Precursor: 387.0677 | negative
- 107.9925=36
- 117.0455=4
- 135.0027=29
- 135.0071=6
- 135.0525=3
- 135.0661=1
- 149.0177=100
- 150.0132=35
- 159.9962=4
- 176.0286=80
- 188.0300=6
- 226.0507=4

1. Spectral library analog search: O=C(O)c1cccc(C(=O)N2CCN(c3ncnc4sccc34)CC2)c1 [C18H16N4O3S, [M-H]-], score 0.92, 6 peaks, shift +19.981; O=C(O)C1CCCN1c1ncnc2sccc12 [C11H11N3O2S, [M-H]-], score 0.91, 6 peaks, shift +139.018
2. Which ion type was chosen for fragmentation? [M-H]-
3. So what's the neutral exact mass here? 388.0761
4. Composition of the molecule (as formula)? C18H17ClN4O2S
5. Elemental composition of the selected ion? C18H16ClN4O2S-
6. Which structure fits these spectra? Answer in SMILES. O=C(O)c1ccc(Cl)c(CN2CCN(c3ncnc4sccc34)CC2)c1
7. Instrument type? Bruker timsTOF Pro 2
8. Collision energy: 60 eV
9. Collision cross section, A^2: 202.1
